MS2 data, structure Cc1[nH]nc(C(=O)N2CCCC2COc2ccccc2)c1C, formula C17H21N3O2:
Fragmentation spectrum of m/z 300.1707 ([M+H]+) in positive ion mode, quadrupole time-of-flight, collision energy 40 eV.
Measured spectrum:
strong (30-100%): m/z 123.0563 [C6H7N2O+]
medium (5-30%): m/z 206.1300 [C11H16N3O+],84.0815 [C5H10N+]
weak (0-5%): m/z 178.1242 [C11H16NO+]
